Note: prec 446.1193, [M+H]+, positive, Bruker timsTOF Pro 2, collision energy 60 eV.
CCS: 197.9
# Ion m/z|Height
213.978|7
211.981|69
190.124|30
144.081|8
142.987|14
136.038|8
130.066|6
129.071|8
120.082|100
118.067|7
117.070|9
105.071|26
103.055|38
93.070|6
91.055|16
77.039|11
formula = C19H22F3N3O2S2
smiles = Cc1nc(SC(F)(F)F)sc1CC(=O)NC(CN1CCOCC1)c1ccccc1
name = 2-{4-methyl-2-[(trifluoromethyl)sulfanyl]-1,3-thiazol-5-yl}-N-[2-(morpholin-4-yl)-1-phenylethyl]acetamide
